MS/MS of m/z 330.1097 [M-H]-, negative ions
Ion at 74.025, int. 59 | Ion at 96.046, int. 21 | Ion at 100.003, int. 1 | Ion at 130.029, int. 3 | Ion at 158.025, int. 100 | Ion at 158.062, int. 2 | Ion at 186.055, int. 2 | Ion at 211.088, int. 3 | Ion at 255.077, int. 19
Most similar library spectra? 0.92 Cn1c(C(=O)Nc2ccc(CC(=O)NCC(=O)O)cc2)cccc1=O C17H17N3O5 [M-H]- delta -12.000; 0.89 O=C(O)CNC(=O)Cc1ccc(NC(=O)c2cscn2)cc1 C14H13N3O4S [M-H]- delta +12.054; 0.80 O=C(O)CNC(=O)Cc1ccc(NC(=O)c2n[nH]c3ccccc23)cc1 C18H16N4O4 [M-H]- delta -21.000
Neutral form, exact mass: 331.1168
Formula: C16H17N3O5
Major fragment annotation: 255.077 C14H11N2O3-, 158.025 C9H4NO2-, 96.046 C5H6NO-, 74.025 C2H4NO2-
Which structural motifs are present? carboxylic acid, amide, benzene ring
Q: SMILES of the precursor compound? Cc1nc(C)c(C(=O)Nc2ccc(CC(=O)NCC(=O)O)cc2)o1
Instrument: Bruker timsTOF Pro 2
Which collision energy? 40 eV
CCS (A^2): 183.8
